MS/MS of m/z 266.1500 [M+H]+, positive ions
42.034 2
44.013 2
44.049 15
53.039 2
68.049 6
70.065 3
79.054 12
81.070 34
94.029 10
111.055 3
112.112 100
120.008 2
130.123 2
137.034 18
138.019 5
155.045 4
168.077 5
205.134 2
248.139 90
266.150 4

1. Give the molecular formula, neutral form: C13H19N3O3
2. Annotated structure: CN(CC1(O)CCCC1)C(=O)c1cc(C(N)=O)c[nH]1
3. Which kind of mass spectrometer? Orbitrap ID-X, MSn scans merged into one pseudo-MS2
4. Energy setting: merged NCE 15/20/40/60
